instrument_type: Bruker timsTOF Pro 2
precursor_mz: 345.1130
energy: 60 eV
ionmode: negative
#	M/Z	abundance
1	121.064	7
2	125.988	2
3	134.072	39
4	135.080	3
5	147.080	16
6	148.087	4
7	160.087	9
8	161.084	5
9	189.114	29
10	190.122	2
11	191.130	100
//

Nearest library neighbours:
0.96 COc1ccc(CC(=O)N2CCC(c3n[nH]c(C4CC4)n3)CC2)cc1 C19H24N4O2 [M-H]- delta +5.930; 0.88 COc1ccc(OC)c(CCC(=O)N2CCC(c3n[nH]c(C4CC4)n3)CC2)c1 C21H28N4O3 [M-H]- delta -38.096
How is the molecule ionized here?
[M-H]-
Elemental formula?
C17H19ClN4O2
Which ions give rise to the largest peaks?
191.130 C10H15N4-; 189.114 C10H13N4-; 161.084 C8H9N4-; 160.087 C9H10N3-; 148.087 C8H10N3-; 134.072 C7H8N3-
Functional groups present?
amide; phenol; benzene ring; piperidine; aryl chloride
Annotation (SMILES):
C1(c2n[nH]c(C3CC3)n2)CCN(C(=O)c2ccc(O)c(Cl)c2)CC1
